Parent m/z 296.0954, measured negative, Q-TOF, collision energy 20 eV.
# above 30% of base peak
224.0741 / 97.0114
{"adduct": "[M-H]-", "neutral_mass": "297.1035", "formula": "C14H19NO4S", "rdbe": "6", "smiles": "Cc1ccc(C(=O)N(CCC(=O)O)CC2CCCO2)s1"}
